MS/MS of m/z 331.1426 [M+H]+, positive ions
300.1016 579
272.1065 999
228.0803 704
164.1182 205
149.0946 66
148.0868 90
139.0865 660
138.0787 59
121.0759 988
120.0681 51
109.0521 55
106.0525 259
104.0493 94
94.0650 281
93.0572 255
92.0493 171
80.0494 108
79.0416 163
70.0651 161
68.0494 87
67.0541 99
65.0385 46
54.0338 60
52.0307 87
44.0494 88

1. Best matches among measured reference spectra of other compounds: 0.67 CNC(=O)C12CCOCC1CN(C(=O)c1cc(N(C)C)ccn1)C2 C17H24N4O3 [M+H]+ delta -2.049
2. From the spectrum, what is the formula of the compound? C13H22N4O4S
3. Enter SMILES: CCOCCNS(=O)(=O)c1cccc(N(C)CC(=O)NC)n1
4. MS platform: Orbitrap ID-X, MSn scans merged into one pseudo-MS2
5. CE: NCE 15/20/40/60 merged
